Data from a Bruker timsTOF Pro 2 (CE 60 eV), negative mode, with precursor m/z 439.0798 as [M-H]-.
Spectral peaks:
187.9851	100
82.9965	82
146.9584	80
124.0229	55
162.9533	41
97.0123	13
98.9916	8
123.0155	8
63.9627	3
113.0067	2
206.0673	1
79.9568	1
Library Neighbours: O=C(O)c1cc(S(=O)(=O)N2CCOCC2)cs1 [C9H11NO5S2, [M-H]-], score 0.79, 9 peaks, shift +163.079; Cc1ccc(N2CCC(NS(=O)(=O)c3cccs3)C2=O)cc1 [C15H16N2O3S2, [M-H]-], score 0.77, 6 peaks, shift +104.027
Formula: C22H20N2O4S2
Fragments: 187.9851 C6H6NO2S2-; 146.9584 C4H3O2S2-; 82.9965 C4H3S-
Smiles: O=C(Nc1ccc2c(c1)Cc1ccccc1-2)c1sccc1S(=O)(=O)N1CCOCC1
